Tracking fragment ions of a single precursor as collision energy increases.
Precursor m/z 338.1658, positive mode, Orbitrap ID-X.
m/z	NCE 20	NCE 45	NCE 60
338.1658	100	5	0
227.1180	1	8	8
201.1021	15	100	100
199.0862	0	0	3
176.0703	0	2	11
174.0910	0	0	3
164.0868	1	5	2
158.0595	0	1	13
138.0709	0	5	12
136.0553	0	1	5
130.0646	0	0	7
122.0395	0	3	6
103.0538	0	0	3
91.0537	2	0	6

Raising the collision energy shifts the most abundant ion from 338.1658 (C20H21FN3O+) to 201.1021 (C12H13N2O+).
Q: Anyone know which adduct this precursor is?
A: [M+H]+
Q: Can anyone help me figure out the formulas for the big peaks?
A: 201.1021 C12H13N2O+, 158.0595 C10H8NO+, 138.0709 C8H9FN+
Q: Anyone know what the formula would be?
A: C20H20FN3O
Q: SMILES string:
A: Cc1cc(N2CCN(c3ccc(F)cc3)CC2)nc2cc(O)ccc12
